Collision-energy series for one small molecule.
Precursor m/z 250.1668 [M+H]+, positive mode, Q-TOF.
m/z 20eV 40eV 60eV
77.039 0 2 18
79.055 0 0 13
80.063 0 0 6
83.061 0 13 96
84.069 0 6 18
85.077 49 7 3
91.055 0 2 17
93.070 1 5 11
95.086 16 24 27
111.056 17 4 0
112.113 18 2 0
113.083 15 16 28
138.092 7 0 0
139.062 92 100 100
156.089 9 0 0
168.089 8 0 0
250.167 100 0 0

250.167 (C12H20N5O+) rules the low-energy spectrum, and 139.062 (C5H7N4O+) rules the high-energy one.
Interpreted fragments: 139.062 C5H7N4O+; 113.083 C4H9N4+; 112.113 C7H14N+; 111.056 C5H7N2O+; 95.086 C7H11+; 93.070 C7H9+; 91.055 C7H7+; 85.077 C4H9N2+. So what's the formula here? C12H19N5O. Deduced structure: Cc1c(NC(=O)NCC2CC=CCC2)nnn1C.
